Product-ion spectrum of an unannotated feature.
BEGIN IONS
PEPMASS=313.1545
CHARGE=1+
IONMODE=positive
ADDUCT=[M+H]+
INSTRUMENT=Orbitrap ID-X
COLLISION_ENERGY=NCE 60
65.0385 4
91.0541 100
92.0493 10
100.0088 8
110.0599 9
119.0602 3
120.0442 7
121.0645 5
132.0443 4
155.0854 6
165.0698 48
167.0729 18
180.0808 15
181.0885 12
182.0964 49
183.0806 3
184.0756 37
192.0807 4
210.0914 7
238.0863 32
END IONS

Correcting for [M+H]+, the parent compound comes out at 313.1545 - 1.0073 = 312.1472 Da.
With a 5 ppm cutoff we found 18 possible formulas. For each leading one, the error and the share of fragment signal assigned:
C18H20N2O3 -0.5 ppm, 98%
C9H22FN6O3P -0.9 ppm, 57%
C12H21N6O2P +2.8 ppm, 84%
C11H17FN8O2 +4.4 ppm, 98%
Tie-break: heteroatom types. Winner C18H20N2O3 (-0.5 ppm, RDBE 10); runner-up C11H17FN8O2 needs more element kinds.
Going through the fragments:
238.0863 C15H12NO2+, loss of C3H9NO
210.0914 C14H12NO+, loss of C4H9NO2
182.0964 C13H12N+, loss of C5H9NO3
181.0885 C13H11N+, loss of C5H10NO3
180.0808 C13H10N+, loss of C5H11NO3
121.0645 C8H9O+, loss of C10H12N2O2
120.0442 C7H6NO+, loss of C11H15NO2
92.0493 C6H6N+, loss of C12H15NO3
91.0541 C7H7+, loss of C11H14N2O3; benzyl/tropylium
This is N-(2-methoxyethyl)-3-[(phenylacetyl)amino]benzamide (C18H20N2O3): COCCNC(=O)c1cccc(NC(=O)Cc2ccccc2)c1
